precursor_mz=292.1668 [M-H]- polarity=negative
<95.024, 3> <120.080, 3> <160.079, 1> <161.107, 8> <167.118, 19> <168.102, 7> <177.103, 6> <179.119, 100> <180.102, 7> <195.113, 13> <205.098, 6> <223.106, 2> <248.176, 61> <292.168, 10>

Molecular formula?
C15H23N3O3
Structural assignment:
CCCc1noc(CN2C(C(=O)O)CC3CCCCC32)n1
Name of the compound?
1-[(3-propyl-1,2,4-oxadiazol-5-yl)methyl]-octahydro-1H-indole-2-carboxylic acid
Instrument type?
Bruker timsTOF Pro 2
CE:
20 eV
Collision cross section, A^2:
178.6
